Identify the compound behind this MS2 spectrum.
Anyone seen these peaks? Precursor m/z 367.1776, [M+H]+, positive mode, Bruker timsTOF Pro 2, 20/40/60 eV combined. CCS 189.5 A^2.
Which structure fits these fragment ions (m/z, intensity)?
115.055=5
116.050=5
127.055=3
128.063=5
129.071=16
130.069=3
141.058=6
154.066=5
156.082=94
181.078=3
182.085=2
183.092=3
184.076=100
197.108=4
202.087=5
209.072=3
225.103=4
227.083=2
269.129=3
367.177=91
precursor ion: C20H23N4O3+
fragments: 269.129 C16H17N2O2+; 225.103 C14H13N2O+; 209.072 C13H9N2O+; 197.108 C13H13N2+; 184.076 C12H10NO+; 156.082 C11H10N+; 154.066 C11H8N+; 141.058 C10H7N+
formula: C20H22N4O3
smiles: CCc1nnc(C2CC(O)CN2C(=O)c2cc3cc(C)ccc3nc2C)o1
name: (3R,5R)-1-(2,6-dimethylquinoline-3-carbonyl)-5-(5-ethyl-1,3,4-oxadiazol-2-yl)pyrrolidin-3-ol
